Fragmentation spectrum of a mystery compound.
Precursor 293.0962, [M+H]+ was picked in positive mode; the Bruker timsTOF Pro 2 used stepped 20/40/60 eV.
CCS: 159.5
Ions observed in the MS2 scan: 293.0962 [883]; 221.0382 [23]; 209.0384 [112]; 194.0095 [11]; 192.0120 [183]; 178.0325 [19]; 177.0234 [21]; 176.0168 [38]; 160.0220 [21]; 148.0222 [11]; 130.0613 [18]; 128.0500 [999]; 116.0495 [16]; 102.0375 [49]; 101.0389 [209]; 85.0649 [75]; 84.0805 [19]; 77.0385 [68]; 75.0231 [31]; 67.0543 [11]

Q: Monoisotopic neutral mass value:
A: 292.0882
Q: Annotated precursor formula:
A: C14H17N2O3S+
Q: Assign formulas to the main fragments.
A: 209.0384 C9H9N2O2S+, 192.0120 C9H6NO2S+, 176.0168 C9H6NOS+, 128.0500 C9H6N+, 102.0375 C4H8NS+, 85.0649 C5H9O+, 77.0385 C6H5+
Q: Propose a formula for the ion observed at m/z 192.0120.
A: C9H6NO2S+
Q: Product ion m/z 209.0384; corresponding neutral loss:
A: C5H8O
Q: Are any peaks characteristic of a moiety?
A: 77.0385 = phenyl
Q: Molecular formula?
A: C14H16N2O3S
Q: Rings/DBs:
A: 8
Q: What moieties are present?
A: sulfonamide, benzene ring, pyridine
Q: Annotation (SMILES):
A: O=S(=O)(NCC1CCCO1)c1cccc2cccnc12
